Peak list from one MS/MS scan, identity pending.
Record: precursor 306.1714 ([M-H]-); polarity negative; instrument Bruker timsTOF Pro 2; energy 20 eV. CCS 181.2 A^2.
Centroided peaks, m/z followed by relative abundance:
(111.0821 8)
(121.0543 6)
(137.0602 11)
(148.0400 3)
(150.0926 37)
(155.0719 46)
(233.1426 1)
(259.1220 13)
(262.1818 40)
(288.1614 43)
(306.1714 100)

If [M-H]- is correct, the neutral compound is 306.1714 + 1.0073 = 307.1787 Da.
Accurate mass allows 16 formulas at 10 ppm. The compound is C17H25NO4 (+1.0 ppm, 6 rings plus double bonds).
Can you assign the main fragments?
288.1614 C17H22NO3-, loss of water (H2O)
262.1818 C16H24NO2-, loss of carbon dioxide (CO2)
259.1220 C15H17NO3-, loss of C2H7O
155.0719 C8H11O3-, loss of C9H13NO
150.0926 C9H12NO-, loss of C8H12O3
Give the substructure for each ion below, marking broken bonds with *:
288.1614 *C(=O)C(CC)(CC)CC(=O)Nc1ccc(C)c(OCC)c1
262.1818 *C(CC)(CC)CC(=O)Nc1ccc(C)c(OCC)c1
155.0719 *C(=O)CC(CC)(CC)C(=O)O
150.0926 *Nc1ccc(C)c(OCC)c1
Annotated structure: 3-[(3-ethoxy-4-methylphenyl)carbamoyl]-2,2-diethylpropanoic acid (C17H25NO4), c1(C)ccc(NC(=O)CC(CC)(CC)C(=O)O)cc1OCC
